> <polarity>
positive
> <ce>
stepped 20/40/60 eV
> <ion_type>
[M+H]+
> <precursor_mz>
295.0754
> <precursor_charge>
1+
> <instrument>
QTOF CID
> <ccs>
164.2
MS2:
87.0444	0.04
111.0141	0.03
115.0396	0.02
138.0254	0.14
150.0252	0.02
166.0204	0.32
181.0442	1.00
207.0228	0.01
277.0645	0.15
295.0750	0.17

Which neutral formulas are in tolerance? C9H17ClF2O6 (-0.2 ppm), C12H12FN4O2P (-0.2 ppm), C13H14N2O4S (+2.4 ppm), C10H13ClF2N4O2 (-4.7 ppm), C13H11FN2O5 (+9.9 ppm); 57 CHNOPSFCl formulas within 10 ppm. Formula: C13H14N2O4S. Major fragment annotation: 277.0645 C13H13N2O3S+, 181.0442 C8H9N2OS+, 166.0204 C7H6N2OS+, 138.0254 C6H6N2S+, 87.0444 C4H7O2+. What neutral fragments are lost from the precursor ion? H2O (water) to 277.0645. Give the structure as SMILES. COc1ccc2nc(NC(=O)CCCC(=O)O)sc2c1.
